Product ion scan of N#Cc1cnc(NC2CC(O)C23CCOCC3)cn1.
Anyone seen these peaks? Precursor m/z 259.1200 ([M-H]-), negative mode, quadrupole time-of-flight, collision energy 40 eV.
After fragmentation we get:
high [> 30 %]: 118.0413 / 145.0523 | mid [5–30 %]: 119.0386 / 185.0836 | low [≤ 5 %]: 92.0260 / 211.0985
